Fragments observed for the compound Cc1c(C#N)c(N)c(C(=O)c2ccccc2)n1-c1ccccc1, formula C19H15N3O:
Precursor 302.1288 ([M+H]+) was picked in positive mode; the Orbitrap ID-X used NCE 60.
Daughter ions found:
**abundant [> 30 %]** 105.033 / 95.049
**less abundant [5–30 %]** 224.082 / 77.038 / 105.044 / 196.087 / 169.076
**low abundance [≤ 5 %]** 179.060 / 155.060 / 195.079 / 53.038
